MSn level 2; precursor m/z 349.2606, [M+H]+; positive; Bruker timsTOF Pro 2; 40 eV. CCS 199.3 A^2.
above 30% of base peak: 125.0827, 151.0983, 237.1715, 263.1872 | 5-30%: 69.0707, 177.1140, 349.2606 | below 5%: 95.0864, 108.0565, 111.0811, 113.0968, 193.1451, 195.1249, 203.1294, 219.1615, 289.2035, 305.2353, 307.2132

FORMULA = C19H32N4O2
SMILES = Cc1cnc(NC2CC(C)OC(C)C2)nc1NC1CC(C)OC(C)C1
